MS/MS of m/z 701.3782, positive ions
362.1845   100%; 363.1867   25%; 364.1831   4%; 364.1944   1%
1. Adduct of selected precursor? [2M+Na]+
2. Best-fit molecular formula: C20H25N3O2
3. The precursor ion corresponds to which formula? C40H50N6NaO4+
4. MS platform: Bruker timsTOF Pro 2
5. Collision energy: 40 eV
6. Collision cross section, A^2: 284.5
